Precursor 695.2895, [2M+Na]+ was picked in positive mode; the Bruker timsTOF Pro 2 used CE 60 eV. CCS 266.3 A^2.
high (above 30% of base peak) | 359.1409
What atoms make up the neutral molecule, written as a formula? C17H24N2O3S
Identify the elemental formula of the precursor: C34H48N4NaO6S2+
